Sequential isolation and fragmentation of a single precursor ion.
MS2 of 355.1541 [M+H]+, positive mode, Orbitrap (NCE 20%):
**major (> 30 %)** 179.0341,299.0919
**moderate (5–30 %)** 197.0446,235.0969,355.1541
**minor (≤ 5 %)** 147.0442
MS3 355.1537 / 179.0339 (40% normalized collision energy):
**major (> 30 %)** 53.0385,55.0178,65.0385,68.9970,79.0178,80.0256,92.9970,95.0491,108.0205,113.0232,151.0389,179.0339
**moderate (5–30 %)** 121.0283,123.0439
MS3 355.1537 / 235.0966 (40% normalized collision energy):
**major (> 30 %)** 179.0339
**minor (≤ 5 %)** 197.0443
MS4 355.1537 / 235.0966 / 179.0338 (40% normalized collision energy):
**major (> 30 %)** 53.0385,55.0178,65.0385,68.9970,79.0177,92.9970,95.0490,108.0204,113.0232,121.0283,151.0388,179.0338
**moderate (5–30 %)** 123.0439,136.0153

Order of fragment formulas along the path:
C21H23O5+, minus C12H16O gives C9H7O4+
C21H23O5+, minus C8H8O gives C13H15O4+, minus C4H8 gives C9H7O4+
Question: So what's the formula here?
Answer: C21H22O5
Question: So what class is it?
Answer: Flavans
Question: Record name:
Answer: Isoxanthohumol(Sophora)
Question: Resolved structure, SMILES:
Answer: COc1cc(O)c(CC=C(C)C)c2c1C(=O)CC(c1ccc(O)cc1)O2
